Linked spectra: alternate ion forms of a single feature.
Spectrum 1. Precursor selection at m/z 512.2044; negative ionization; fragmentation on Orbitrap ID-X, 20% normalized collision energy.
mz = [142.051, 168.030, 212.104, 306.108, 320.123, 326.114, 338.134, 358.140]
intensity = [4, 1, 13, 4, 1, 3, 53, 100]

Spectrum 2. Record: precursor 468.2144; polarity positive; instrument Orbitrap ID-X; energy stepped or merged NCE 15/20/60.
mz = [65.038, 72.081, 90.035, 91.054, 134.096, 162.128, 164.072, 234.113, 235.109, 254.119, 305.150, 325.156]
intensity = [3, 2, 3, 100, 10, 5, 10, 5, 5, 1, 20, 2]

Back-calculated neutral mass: 467.2062 from 512.2044 as [M+HCOO]-, 467.2071 from 468.2144 as [M+H]+.
{"formula": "C22H30FN3O7", "fragments": "from the [M+H]+ precursor, 305.150 C16H21N2O4+, 234.113 C13H16NO3+, 164.072 C6H11FNO3+, 162.128 C11H16N+, 91.054 C7H7+", "class": "Organic acids and derivatives > Peptidomimetics > Hybrid peptides", "smiles": "O(Cc1ccccc1)C(=O)NC(C(=O)NC(C)C(=O)NC(CC(=O)OC)C(=O)CF)C(C)C"}
